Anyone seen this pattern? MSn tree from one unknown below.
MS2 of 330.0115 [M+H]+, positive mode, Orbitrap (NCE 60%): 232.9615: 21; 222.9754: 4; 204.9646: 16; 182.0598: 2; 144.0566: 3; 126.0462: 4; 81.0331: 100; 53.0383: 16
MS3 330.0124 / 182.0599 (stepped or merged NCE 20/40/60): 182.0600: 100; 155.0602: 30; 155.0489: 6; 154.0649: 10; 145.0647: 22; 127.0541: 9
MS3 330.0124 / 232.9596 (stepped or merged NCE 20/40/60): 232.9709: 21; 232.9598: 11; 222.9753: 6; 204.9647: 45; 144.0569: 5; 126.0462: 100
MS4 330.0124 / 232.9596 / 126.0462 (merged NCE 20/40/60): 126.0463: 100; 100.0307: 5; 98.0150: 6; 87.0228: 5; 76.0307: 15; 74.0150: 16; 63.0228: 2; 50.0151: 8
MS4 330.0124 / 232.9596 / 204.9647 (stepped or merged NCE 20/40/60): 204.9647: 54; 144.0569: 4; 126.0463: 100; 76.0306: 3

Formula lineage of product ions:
C16H13BrNO2+, minus C4H5BrO gives C12H8NO+
C16H13BrNO2+, minus C5H7NO gives C11H6BrO+, minus CBrO gives C10H6+
C16H13BrNO2+, minus C5H7NO gives C11H6BrO+, minus CO gives C10H6Br+
- Neutral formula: C16H12BrNO2
- Annotation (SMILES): C(=O)(NCc1ccco1)c1cccc2c(Br)cccc12
